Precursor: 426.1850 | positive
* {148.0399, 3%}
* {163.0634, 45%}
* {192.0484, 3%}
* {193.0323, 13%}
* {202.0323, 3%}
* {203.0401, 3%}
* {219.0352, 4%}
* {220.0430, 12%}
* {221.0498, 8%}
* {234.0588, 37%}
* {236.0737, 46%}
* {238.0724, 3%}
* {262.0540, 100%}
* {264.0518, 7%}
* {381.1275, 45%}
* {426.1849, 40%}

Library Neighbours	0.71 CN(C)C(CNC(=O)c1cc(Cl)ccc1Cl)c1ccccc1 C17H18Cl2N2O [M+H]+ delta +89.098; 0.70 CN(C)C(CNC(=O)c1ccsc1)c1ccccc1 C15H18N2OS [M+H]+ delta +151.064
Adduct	[M+H]+
Formula	C23H27N3O3S
Fragments	381.1275 C21H21N2O3S+; 262.0540 C13H12NO3S+; 236.0737 C12H14NO2S+; 234.0588 C12H12NO2S+; 221.0498 C11H11NO2S+; 220.0430 C11H10NO2S+; 219.0352 C11H9NO2S+
Smiles	s1c(-c2ccc(OC)c(OC)c2)nc(C)c1C(=O)NCc1ccc(CN(C)C)cc1
Instrument	Bruker timsTOF Pro 2
Collision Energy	stepped 20/40/60 eV
Ccs	201.2
